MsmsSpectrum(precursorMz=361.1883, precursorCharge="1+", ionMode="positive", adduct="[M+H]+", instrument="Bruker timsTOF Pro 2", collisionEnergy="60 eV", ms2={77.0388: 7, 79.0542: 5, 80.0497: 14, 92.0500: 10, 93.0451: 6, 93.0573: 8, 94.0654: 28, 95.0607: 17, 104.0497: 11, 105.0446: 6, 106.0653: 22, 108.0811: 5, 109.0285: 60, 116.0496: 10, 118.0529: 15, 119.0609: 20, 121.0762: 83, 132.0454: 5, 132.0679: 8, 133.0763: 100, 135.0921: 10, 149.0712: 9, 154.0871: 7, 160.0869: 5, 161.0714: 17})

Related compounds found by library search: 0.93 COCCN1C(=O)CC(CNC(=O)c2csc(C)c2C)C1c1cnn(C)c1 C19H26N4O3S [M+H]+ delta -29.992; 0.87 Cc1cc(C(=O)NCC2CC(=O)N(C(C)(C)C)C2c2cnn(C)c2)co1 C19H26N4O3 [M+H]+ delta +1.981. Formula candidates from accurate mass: C12H30Cl2N6O2 (+0.8 ppm), C18H24N4O4 (+3.5 ppm), C15H26ClFN6O (-8.4 ppm); 57 CHNOPSFCl formulas within 10 ppm. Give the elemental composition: C18H24N4O4. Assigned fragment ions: 133.0763 C8H9N2+; 121.0762 C7H9N2+; 109.0285 C6H5O2+. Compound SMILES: COCCN1C(=O)CC(CNC(=O)c2cocc2C)C1c1cnn(C)c1.
